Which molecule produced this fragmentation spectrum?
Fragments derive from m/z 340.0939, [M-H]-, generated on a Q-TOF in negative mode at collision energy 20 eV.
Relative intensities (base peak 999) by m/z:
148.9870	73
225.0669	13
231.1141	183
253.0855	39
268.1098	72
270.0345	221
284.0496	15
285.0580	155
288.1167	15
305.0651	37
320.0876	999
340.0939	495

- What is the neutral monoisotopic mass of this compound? 341.1010
- Calculated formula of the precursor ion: C15H16F2N3O2S-
- Peak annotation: 320.0876 C15H15FN3O2S-; 305.0651 C14H12FN3O2S-; 285.0580 C14H11N3O2S-
- Formula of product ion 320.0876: C15H15FN3O2S-
- Which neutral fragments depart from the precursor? FH (hydrogen fluoride) to 320.0876
- What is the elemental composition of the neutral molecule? C15H17F2N3O2S
- In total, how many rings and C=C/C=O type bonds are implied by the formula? 8
- Which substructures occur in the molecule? methoxy, aniline nitrogen, benzene ring
- Predicted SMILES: C=CCc1cc(CNc2nnc(C(F)F)s2)cc(OC)c1OC
